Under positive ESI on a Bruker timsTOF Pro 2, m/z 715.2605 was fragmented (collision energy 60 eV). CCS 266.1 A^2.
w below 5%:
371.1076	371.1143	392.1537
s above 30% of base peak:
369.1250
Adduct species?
[2M+Na]+
Chemical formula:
C18H22N2O3S
